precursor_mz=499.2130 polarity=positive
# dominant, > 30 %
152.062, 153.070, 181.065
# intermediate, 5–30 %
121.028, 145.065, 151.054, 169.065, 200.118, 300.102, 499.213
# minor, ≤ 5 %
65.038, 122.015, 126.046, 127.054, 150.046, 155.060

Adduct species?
[M+H]+
Molecular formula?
C32H26N4O2
Precursor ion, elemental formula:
C32H27N4O2+
Determine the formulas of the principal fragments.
300.102 C20H14NO2+; 181.065 C13H9O+; 153.070 C12H9+; 152.062 C12H8+; 151.054 C12H7+
Double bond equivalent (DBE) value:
22
Name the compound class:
Anilides
SMILES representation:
Cc1nc2c([nH]1)CCN(C(=O)c1ccc(NC(=O)c3ccccc3-c3ccccc3)cc1)c1ccccc1-2
Identified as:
Conivaptan
Instrument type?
Orbitrap ID-X, MSn scans merged into one pseudo-MS2
Which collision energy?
NCE 20/40/45/60 merged
